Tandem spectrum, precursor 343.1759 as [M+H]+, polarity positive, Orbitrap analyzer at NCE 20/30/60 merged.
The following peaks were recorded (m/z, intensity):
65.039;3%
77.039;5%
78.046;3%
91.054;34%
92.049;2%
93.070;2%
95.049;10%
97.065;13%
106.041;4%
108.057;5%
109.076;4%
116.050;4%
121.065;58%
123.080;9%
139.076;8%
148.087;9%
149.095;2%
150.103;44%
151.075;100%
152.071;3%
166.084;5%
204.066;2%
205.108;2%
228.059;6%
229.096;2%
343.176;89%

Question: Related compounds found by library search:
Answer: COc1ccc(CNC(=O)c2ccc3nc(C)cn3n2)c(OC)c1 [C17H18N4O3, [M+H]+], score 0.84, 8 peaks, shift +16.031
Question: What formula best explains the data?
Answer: C18H22N4O3
Question: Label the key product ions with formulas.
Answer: 151.075 C9H11O2+; 150.103 C8H12N3+; 121.065 C8H9O+
Question: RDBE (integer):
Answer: 10
Question: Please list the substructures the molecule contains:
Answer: amide; methoxy; benzene ring; pyrrolidine; pyrimidine
Question: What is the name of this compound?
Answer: N-[(2,5-dimethoxyphenyl)methyl]-2-(pyrrolidin-1-yl)pyrimidine-4-carboxamide
Question: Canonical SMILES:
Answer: COc1ccc(OC)c(CNC(=O)c2ccnc(N3CCCC3)n2)c1
